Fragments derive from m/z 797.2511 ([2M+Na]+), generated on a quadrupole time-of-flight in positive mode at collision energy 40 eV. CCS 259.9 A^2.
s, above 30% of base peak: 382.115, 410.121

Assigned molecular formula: C19H16F3N5O
